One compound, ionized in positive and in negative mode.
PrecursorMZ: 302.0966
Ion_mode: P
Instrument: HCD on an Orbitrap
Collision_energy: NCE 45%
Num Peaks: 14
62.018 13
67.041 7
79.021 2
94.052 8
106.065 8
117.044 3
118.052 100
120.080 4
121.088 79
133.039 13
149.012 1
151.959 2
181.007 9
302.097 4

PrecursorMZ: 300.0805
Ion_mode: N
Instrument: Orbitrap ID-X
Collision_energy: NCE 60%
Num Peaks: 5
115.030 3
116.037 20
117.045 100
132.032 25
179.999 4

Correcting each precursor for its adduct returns 301.0893 from 302.0966 as [M+H]+, 301.0878 from 300.0805 as [M-H]-.
{"formula": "C15H15N3O2S", "fragments": "from the [M+H]+ precursor, 181.007 C7H5N2O2S+, 121.088 C8H11N+, 120.080 C8H10N+, 118.052 C7H6N2+, 106.065 C7H8N+", "name": "N-(2,5-dimethylphenyl)-1H-pyrrolo[2,3-b]pyridine-3-sulfonamide", "smiles": "Cc1ccc(C)c(NS(=O)(=O)c2c[nH]c3ncccc23)c1"}
